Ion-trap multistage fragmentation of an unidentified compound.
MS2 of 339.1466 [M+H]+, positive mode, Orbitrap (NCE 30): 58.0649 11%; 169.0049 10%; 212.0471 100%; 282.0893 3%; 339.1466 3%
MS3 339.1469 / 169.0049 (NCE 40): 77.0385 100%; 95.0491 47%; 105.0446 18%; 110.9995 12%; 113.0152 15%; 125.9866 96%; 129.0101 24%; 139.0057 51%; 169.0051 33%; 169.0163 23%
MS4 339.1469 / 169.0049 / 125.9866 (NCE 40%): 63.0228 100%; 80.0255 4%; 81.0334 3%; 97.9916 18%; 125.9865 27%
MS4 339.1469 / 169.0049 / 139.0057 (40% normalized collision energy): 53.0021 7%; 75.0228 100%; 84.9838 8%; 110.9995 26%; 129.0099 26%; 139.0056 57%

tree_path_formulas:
C17H24ClN2O3+, minus C9H18N2O gives C8H6ClO2+, minus C2H3O gives C6H3ClO+
Which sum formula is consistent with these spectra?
C17H23ClN2O3
Give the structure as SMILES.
CCN1CCC2(CC1)OCCN2C(=O)c1ccc(OC)c(Cl)c1
What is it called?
4-(3-chloro-4-methoxybenzoyl)-8-ethyl-1-oxa-4,8-diazaspiro[4.5]decane
